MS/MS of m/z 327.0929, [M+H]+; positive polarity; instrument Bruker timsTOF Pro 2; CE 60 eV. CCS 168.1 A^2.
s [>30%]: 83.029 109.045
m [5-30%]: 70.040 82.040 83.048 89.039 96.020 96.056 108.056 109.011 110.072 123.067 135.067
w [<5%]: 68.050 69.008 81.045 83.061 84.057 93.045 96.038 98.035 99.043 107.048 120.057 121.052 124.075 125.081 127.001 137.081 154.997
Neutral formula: C13H15FN4O3S. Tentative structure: Cc1ccc(F)cc1S(=O)(=O)NC1CCOC1c1ncn[nH]1.
